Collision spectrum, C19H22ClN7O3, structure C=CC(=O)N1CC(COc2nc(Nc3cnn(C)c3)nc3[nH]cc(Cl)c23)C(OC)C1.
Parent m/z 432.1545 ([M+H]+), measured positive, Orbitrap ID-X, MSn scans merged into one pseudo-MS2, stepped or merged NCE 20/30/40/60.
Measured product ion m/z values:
m/z	RelativeIntensity [%]
82.065	100
168.102	92
114.091	65
55.018	29
136.076	25
265.060	19
188.082	15
45.034	9
67.042	8
248.034	8
225.124	8
55.054	7
